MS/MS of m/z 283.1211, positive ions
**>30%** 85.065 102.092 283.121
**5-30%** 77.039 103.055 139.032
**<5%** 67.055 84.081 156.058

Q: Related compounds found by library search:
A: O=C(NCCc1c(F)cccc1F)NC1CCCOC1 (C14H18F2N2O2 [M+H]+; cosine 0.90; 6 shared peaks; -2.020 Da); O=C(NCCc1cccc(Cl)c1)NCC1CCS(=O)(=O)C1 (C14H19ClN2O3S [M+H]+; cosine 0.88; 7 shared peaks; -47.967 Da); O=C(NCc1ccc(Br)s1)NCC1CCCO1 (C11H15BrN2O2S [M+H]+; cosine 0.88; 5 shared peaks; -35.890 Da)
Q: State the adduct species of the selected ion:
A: [M+H]+
Q: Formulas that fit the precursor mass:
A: C14H19ClN2O2 (+1.1 ppm), C12H15FN4O3 (+3.6 ppm), C12H23FO2S2 (+5.2 ppm), C15H14N4O2 (+7.6 ppm); 26 CHNOPSFCl formulas within 10 ppm
Q: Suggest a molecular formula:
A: C14H19ClN2O2
Q: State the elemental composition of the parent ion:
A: C14H20ClN2O2+
Q: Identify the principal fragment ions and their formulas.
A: 139.032 C8H8Cl+, 103.055 C8H7+, 102.092 C5H12NO+, 85.065 C5H9O+, 77.039 C6H5+
Q: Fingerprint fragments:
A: 77.039 = phenyl
Q: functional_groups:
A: urea; benzene ring; aryl chloride
Q: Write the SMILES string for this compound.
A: O=C(NCCc1cccc(Cl)c1)NC1CCCOC1
Q: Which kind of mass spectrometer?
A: Bruker timsTOF Pro 2
Q: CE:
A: stepped 20/40/60 eV
Q: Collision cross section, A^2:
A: 159.0
